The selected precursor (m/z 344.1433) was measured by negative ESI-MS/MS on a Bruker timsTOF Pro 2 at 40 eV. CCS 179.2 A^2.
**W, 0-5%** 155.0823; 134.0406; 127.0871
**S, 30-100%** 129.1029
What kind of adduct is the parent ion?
[M+HCOO]-
Formula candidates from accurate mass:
C15H23FNO2P (+0.2 ppm), C14H19F2N3O2 (+1.9 ppm), C12H24F2NO3P (-3.6 ppm), C17H18FN3O (+5.7 ppm), C8H22ClN7O3 (-7.2 ppm); 22 CHNOPSFCl formulas within 10 ppm
Formula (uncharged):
C14H19F2N3O2
Deduce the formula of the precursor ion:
C15H20F2N3O4-
Suggested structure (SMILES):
CC(C)CNC(=O)CNC(=O)NCc1cc(F)ccc1F
Common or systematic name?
2-({[(2,5-difluorophenyl)methyl]carbamoyl}amino)-N-(2-methylpropyl)acetamide
